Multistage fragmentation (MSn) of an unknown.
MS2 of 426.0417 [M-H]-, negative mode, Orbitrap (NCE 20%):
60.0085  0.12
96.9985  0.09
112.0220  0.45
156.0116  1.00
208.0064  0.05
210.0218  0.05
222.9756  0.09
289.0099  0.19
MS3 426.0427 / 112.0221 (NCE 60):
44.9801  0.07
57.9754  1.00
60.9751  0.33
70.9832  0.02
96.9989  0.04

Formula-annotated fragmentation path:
C16H16N3O7S2-, minus C11H10N2O7S gives C5H6NS-
Q: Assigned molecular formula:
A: C16H17N3O7S2
Q: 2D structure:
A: COC1(NC(=O)Cc2cccs2)C(=O)N2C(C(=O)O)=C(COC(N)=O)CSC21
Q: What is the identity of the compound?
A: cefoxitin
